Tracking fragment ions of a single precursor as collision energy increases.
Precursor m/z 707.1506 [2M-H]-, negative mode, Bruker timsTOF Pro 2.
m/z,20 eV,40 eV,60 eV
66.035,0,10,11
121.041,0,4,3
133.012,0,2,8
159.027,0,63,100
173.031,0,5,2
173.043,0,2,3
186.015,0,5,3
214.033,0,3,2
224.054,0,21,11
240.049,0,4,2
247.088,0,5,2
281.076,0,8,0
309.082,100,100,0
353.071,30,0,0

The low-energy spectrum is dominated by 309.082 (C16H13N4OS-), the high-energy spectrum by 159.027 (C10H7S-).
Question: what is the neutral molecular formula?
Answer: C17H14N4O3S
Question: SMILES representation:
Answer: O=C(O)c1cn(C2CN(C(=O)c3sccc3-c3ccccc3)C2)nn1
